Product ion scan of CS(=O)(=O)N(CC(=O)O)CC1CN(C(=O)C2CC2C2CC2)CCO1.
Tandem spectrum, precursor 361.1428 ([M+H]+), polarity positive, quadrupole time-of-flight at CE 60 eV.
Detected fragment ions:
dominant (30-100%): m/z 79.0545 [C6H7+], 81.0701 [C6H9+]
intermediate (5-30%): m/z 77.0388 [C6H5+], 122.0279 [C3H8NO2S+], 100.0759 [C5H10NO+], 67.0546 [C5H7+], 98.0600 [C5H8NO+]
minor (0-5%): m/z 108.0120 [C2H6NO2S+], 65.0382 [C5H5+], 86.0600 [C4H8NO+], 84.0444 [C4H6NO+], 68.0508 [C4H6N+], 88.0753 [C4H10NO+], 74.0592 [C3H8NO+], 91.0528 [C7H7+]
CCS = 177.1
